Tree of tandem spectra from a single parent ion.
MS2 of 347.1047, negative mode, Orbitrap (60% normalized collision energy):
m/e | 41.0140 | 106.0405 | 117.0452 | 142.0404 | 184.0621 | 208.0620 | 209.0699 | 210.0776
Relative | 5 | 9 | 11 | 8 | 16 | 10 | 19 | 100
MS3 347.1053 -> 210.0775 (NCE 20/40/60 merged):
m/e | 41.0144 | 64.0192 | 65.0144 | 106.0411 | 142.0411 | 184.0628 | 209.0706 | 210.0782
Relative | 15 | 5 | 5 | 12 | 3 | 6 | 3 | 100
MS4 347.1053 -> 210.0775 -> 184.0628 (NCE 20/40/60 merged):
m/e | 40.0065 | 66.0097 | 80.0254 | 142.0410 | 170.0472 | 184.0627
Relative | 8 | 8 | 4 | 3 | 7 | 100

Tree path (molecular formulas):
C18H12FN6O- -(C7H4FNO)-> C11H8N5- -(C2H2)-> C9H6N5-
Which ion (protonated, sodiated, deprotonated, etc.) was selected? [M-H]-
Molecular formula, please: C18H13FN6O
Propose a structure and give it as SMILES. Cc1c(C(=O)Nc2ccc(F)cc2)cnc2nc(-c3cccnc3)nn12
